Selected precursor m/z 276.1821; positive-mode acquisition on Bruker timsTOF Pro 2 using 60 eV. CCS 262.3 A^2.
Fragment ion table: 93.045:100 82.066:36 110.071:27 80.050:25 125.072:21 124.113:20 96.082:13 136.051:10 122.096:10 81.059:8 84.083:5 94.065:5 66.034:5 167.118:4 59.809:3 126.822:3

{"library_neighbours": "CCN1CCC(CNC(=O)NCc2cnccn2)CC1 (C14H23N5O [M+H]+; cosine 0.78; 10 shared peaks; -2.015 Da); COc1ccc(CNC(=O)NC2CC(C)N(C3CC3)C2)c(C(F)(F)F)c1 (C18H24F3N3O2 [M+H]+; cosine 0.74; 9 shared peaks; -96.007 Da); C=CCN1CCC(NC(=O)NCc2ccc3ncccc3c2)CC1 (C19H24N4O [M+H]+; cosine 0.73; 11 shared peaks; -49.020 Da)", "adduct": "[M+H]+", "neutral_mass": "275.1746", "formula": "C14H21N5O", "diagnostic_ions": "84.083 = tetrahydropyridinium (piperidine type)", "smiles": "n1ccc(NC(=O)NC2CCN(CC=C)CC2)nc1C"}
